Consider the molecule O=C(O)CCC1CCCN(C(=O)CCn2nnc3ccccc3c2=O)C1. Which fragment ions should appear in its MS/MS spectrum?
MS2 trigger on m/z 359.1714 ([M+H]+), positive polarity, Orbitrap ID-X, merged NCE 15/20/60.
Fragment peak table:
67.0539 ... 14 "C5H7+", 81.0695 ... 21 "C6H9+", 95.0852 ... 34 "C7H11+", 96.0805 ... 41 "C6H10N+", 140.1069 ... 39 "C8H14NO+", 192.0654 ... 20, 212.1281 ... 100 "C11H18NO3+", 331.1650 ... 31
